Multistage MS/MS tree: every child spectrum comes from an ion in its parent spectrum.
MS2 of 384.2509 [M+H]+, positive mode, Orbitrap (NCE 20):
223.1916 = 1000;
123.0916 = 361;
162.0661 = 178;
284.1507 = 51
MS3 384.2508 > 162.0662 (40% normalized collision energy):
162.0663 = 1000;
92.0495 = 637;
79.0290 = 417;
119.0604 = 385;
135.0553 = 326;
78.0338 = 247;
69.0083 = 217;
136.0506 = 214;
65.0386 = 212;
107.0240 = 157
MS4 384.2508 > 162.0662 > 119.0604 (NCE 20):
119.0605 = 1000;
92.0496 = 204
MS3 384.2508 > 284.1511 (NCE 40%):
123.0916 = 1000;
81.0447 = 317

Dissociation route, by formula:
C20H30N7O+ -(C12H22N4)-> C8H8N3O+ -(CHNO)-> C7H7N2+
{"formula": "C20H29N7O", "smiles": "CCCn1cc(CN2CCCN(C(=O)Nc3ccc(C4CC4)nn3)CC2)cn1"}
